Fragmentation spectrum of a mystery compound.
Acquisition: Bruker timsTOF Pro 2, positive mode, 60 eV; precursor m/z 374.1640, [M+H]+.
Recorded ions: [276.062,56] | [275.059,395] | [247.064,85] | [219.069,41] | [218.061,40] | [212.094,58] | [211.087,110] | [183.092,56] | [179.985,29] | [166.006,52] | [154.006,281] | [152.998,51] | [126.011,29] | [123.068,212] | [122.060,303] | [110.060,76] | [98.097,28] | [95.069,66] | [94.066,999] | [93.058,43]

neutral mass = 373.1557
precursor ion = C20H25ClN3O2+
fragments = 275.059 C14H12ClN2O2+, 122.060 C7H8NO+, 94.066 C6H8N+
formula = C20H24ClN3O2
rdbe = 10
groups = amide; aniline nitrogen; benzene ring; pyridine; piperidine; aryl chloride
smiles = CC1CCCCN1C(=O)c1ccc(NCc2ccn(C)c(=O)c2)cc1Cl
